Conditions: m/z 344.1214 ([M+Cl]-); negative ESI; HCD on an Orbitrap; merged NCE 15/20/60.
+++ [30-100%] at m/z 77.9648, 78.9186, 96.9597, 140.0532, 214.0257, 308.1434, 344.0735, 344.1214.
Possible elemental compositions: C10H18F3N7O (-1.6 ppm), C15H23N3O2S (+2.9 ppm), C14H28ClNO2S (-3.0 ppm); 14 CHNOPSFCl formulas within 5 ppm. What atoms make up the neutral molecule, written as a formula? C15H23N3O2S. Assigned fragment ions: 308.1434 C15H22N3O2S-, 140.0532 C7H10NS-. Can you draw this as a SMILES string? CC(NC(=O)C1CCCC(=O)N1)c1nc(C(C)(C)C)cs1.
